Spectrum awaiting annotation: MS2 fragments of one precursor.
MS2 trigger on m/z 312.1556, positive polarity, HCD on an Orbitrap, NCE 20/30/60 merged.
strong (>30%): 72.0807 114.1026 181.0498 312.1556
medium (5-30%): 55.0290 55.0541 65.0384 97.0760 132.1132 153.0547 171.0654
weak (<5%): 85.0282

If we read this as [M+H]+, the neutral should be 312.1556 - 1.0073 = 311.1483 Da.
Candidate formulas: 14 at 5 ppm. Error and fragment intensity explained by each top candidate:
C14H21N3O5 +0.7 ppm, 100%
C12H23F2N3O2S +1.3 ppm, 100%
C9H22ClN7O3 +3.4 ppm, 91%
Result: C14H21N3O5 (+0.7 ppm, RDBE 6). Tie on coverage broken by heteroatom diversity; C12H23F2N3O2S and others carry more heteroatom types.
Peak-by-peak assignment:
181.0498 C9H9O4+, loss of C5H13N3O
153.0547 C8H9O3+, loss of C6H13N3O2
132.1132 C5H14N3O+, loss of C9H8O4
114.1026 C5H12N3+, loss of C9H10O5
97.0760 C5H9N2+, loss of C9H13NO5
Substructure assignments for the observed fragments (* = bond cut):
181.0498 *C(=O)c1cc(OC)c(O)c(OC)c1
153.0547 *c1cc(OC)c(O)c(OC)c1
132.1132 *OCCCCN=C(N)N
114.1026 *CCCCN=C(N)N
The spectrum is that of Leonurine, C14H21N3O5, SMILES COc1cc(C(=O)OCCCCN=C(N)N)cc(OC)c1O.
Q: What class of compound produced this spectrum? Benzene and substituted derivatives / Benzoic acids and derivatives
